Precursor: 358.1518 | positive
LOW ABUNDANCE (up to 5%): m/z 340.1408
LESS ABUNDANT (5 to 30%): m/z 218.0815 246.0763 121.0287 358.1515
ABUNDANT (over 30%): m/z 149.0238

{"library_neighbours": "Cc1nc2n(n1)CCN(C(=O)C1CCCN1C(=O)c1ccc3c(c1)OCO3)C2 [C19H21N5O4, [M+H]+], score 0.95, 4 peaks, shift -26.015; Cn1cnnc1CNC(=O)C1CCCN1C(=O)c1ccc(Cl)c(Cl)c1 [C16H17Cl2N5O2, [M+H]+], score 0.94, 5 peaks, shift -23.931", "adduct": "[M+H]+", "candidate_formulas": "C10H25ClN7O3P (+0.1 ppm), C10H16F5N9 (-1.0 ppm), C17H19N5O4 (+2.3 ppm), C13H24FNO9 (+2.8 ppm), C15H24F4NO2P (-10.0 ppm); 64 CHNOPSFCl formulas within 10 ppm", "formula": "C17H19N5O4", "fragments": "340.1408 C17H18N5O3+, 246.0763 C13H12NO4+, 218.0815 C12H12NO3+, 149.0238 C8H5O3+, 121.0287 C7H5O2+", "smiles": "Cn1cnnc1CNC(=O)C1CCCN1C(=O)c1ccc2c(c1)OCO2", "instrument": "Bruker timsTOF Pro 2", "collision_energy": "20/40/60 eV combined", "ccs": "184.4"}
